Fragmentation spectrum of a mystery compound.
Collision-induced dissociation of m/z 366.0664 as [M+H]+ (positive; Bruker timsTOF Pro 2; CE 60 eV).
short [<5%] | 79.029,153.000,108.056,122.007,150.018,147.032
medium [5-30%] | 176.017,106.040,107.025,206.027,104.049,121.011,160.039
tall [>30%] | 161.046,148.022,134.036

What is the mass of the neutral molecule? 365.0583. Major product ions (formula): 206.027 C10H8NO2S+, 176.017 C9H6NOS+, 161.046 C7H5N4O+, 148.022 C8H6NS+. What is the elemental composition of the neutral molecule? C17H11N5O3S. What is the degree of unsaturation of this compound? 15. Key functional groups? amide; benzene ring; pyridine; thiazole. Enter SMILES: O=C(Nc1ccc2nncn2c1)c1csc(-c2ccc3c(c2)OCO3)n1.
